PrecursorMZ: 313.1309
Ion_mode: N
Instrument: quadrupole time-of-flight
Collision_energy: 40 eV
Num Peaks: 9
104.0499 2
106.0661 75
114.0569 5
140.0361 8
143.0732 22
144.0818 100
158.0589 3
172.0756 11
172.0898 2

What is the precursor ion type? [M-H]-. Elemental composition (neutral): C16H18N4O3. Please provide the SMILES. Cc1ccc(-n2nnc(C(=O)NC(C(=O)O)C3CC3)c2C)cc1.
